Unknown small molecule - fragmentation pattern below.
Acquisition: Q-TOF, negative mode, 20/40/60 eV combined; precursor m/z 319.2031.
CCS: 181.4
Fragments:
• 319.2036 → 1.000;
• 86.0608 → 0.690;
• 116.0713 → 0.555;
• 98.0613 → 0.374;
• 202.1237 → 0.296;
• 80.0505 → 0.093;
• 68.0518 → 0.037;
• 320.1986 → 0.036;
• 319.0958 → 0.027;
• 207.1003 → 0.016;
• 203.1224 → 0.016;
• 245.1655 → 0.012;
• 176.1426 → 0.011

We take [M-H]-, so the intact neutral weighs 319.2031 + 1.0073 = 320.2104 Da.
Elemental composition C18H28N2O3 (+1.2 ppm, RDBE 6), picked from 15 formulas within 10 ppm.
Assigned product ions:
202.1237 C13H16NO-, loss of C5H11NO2
116.0713 C5H10NO2-, loss of C13H17NO
98.0613 C5H8NO-, loss of C13H19NO2
86.0608 C4H8NO-, loss of C14H19NO2
80.0505 C5H6N-, loss of C13H21NO3
Substructures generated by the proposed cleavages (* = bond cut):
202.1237 *C(=O)NC(c1ccc(CC)cc1)C(C)C
116.0713 *N1CCOC(CO)C1
86.0608 *C1CN(*)CCO1
Everything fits N-[1-(4-ethylphenyl)-2-methylpropyl]-2-(hydroxymethyl)morpholine-4-carboxamide, C18H28N2O3, SMILES CCc1ccc(C(NC(=O)N2CCOC(CO)C2)C(C)C)cc1.
